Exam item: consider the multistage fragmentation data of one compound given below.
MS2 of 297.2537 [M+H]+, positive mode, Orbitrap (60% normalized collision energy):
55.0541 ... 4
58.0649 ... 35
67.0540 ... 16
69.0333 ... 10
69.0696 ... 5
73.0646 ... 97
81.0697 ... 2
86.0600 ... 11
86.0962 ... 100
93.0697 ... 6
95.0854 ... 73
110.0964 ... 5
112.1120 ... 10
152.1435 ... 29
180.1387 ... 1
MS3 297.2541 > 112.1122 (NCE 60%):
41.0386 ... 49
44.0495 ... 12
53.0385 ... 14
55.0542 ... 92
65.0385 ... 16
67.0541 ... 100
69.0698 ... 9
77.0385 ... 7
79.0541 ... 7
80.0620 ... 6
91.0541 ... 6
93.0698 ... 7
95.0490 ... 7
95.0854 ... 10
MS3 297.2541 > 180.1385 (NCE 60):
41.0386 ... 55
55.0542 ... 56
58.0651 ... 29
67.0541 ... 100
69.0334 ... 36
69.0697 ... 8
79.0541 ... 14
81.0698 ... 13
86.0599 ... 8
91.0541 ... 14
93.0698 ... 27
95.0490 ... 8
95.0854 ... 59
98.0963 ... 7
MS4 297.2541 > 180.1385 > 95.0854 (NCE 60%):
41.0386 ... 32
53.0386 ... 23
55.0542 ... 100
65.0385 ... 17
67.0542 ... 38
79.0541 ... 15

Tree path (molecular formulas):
C17H33N2O2+ -(C10H19NO2)-> C7H14N+
C17H33N2O2+ -(C6H15NO)-> C11H18NO+ -(C4H7NO)-> C7H11+
1. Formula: C17H32N2O2
2. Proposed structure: COC(C)(C)C(=O)NCC1(N2CCCCC2)CCCCC1
3. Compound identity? 2-methoxy-2-methyl-N-{[1-(piperidin-1-yl)cyclohexyl]methyl}propanamide
